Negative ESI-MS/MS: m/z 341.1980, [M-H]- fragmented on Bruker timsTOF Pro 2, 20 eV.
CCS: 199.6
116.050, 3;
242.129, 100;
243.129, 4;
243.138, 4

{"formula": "C19H26N4O2", "smiles": "C1(NC(=O)c2cccc(CC#N)c2)CCN(C(=O)NC(C)(C)C)CC1"}
